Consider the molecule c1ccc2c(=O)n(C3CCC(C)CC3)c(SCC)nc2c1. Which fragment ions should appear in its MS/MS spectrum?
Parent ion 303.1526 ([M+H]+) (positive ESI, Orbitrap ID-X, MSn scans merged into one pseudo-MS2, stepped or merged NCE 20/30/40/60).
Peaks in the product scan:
# tall [> 30 %]
207.0586 [C10H11N2OS+] / 162.0007 [C8H4NOS+] / 134.0058 / 179.0272 [C8H7N2OS+]
# medium [5–30 %]
90.0337 / 63.0228 / 152.0164 / 106.9949
# short [≤ 5 %]
145.0395 [C8H5N2O+] / 303.1522 [C17H23N2OS+] / 55.0541 [C4H7+]
